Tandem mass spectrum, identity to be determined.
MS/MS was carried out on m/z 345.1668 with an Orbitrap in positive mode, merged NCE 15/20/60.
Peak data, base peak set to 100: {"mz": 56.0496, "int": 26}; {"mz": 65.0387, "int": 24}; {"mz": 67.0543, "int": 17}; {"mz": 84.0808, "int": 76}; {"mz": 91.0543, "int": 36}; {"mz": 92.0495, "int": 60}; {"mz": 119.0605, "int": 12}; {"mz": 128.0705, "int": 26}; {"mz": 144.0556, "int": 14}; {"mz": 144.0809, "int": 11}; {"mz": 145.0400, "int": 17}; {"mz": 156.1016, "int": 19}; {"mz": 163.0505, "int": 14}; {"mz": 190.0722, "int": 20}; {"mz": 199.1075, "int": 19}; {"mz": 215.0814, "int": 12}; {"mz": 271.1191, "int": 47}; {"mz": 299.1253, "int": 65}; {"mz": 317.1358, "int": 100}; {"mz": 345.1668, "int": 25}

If [M+H]+ is correct, the neutral compound is 345.1668 - 1.0073 = 344.1595 Da.
Note: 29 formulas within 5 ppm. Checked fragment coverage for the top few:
C16H20N6O3 -0.5 ppm, 100%
C16H28N2O2S2 +0.9 ppm, 86%
C11H21ClN10O +2.0 ppm, 87%
C10H21N10O2P +2.5 ppm, 100%
C15H24N2O7 +3.4 ppm, 89%
Parsimony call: C16H20N6O3 (-0.5 ppm, RDBE 10) beats C10H21N10O2P, which covers the fragments equally but needs more heteroatom kinds.
Consistent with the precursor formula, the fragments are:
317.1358 C14H17N6O3+, loss of ethylene (C2H4)
299.1253 C14H15N6O2+, loss of ethanol (C2H6O)
199.1075 C9H15N2O3+, loss of C7H6N4
190.0722 C8H8N5O+, loss of C8H13NO2
128.0705 C6H10NO2+, loss of C10H11N5O
92.0495 C6H6N+, loss of C10H15N5O3
84.0808 C5H10N+, loss of C11H11N5O3; tetrahydropyridinium (piperidine type)
65.0387 C5H5+, loss of C11H16N6O3
56.0496 C3H6N+, loss of C13H15N5O3
Everything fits CCOC(=O)N1CCC(NC(=O)c2nnn(-c3ccccc3)n2)CC1, a C16H20N6O3 molecule.
